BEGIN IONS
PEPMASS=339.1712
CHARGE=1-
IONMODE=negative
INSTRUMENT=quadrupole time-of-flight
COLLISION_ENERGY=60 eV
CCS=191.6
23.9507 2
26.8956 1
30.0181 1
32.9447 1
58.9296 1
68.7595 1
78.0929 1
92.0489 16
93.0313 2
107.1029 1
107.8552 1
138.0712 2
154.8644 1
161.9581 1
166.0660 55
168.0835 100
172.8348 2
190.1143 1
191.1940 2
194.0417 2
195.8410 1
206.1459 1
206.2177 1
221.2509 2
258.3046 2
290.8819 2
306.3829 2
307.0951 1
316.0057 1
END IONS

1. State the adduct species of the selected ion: [M-H]-
2. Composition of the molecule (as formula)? C20H24N2O3
3. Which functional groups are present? amide; alcohol; aniline nitrogen; benzene ring
4. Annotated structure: O=C(NCC1(CCO)CCOC1)c1ccccc1Nc1ccccc1
